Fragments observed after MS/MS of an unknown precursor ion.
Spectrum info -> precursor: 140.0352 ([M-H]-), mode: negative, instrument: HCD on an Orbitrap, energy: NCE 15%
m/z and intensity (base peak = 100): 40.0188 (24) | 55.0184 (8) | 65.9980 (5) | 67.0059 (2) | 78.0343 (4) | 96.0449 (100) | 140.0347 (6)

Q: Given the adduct [M-H]-, what is the neutral mass? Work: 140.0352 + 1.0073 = 141.0425 Da.
Tolerance 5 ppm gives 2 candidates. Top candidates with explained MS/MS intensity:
C4H9F2NS +0.7 ppm, 17%
C6H7NO3 -0.8 ppm, 100%
Annotation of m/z 96.0449 as C5H6NO- requires C6H7NO3; C4H9F2NS cannot supply it.
Top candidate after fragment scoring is C6H7NO3 at -0.8 ppm with RDBE 4.
The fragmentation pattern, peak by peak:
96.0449 C5H6NO-, loss of carbon dioxide (CO2)
78.0343 C5H4N-, loss of CH2O3
65.9980 C3NO-, loss of C3H6O2
40.0188 C2H2N-, loss of C4H4O3
Substructures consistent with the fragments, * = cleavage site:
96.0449 *c1cnoc1CC
65.9980 *c1cnoc1*
Our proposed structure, CCc1oncc1C(=O)O, matches the formula C6H7NO3.
